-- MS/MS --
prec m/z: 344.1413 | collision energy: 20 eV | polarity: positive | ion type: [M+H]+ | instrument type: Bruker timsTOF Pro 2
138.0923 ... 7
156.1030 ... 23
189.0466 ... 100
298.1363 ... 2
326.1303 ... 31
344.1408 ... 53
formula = C18H18FN3O3
fragments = 326.1303 C18H17FN3O2+; 189.0466 C10H6FN2O+; 156.1030 C8H14NO2+
neutral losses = H2O (water) to 326.1303
rdbe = 11
smiles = O=C(O)C1CC12CCN(C(=O)c1c[nH]nc1-c1ccc(F)cc1)CC2
name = 6-[3-(4-fluorophenyl)-1H-pyrazole-4-carbonyl]-6-azaspiro[2.5]octane-1-carboxylic acid
